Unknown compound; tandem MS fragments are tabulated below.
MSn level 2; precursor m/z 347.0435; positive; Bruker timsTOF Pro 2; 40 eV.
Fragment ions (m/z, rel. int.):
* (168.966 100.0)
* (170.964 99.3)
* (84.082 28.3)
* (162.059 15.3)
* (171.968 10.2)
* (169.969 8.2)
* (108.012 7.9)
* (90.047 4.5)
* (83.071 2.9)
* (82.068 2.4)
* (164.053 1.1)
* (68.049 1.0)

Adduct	[M+H]+
Formula	C13H19BrN2O2S
Name	N-[(2-bromophenyl)methyl]-1-methanesulfonylpiperidin-4-amine
Smiles	CS(=O)(=O)N1CCC(NCc2ccccc2Br)CC1
